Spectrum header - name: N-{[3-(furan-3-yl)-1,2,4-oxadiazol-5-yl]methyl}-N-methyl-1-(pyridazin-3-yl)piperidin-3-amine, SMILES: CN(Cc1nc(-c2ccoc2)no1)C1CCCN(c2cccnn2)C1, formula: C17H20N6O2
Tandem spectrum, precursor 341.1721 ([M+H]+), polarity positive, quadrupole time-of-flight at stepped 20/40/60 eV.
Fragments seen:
ProductMz intensity annotation
=============================
108.0562  15        C5H6N3+
120.0562  8         C6H6N3+
134.0717  14        C7H8N3+
162.1033  100       C9H12N3+
205.1456  26        C11H17N4+
341.1727  19        C17H21N6O2+
Ion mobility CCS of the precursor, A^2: 175.3
